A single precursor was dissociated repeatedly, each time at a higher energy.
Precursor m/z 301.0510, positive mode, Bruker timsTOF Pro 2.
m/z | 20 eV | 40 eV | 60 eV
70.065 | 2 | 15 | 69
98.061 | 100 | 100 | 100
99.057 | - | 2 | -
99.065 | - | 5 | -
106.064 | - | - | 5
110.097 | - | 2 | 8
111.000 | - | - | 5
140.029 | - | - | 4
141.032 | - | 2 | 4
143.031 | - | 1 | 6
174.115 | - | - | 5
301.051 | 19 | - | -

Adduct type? [M+H]+
Annotate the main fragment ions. 98.061 C5H8NO+; 70.065 C4H8N+
Formula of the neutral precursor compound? C13H14Cl2N2O2
SMILES: Cc1c(Cl)cc(NC(=O)C2CCCC(=O)N2)cc1Cl
